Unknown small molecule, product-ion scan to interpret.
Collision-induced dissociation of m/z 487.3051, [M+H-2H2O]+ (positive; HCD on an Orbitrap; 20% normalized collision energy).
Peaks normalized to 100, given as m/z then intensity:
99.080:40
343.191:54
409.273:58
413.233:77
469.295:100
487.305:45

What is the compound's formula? C29H46O8
Which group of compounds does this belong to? Lipids and lipid-like molecules > Steroids and steroid derivatives
NP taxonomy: Terpenoids > Steroids
Can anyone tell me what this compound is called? 2-O-Acetyl-20-hydroxyecdysone
Putative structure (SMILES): CC(=O)OC1CC2(C)C(CC1O)C(=O)C=C1C2CCC2(C)C(C(C)(O)C(O)CCC(C)(C)O)CCC12O
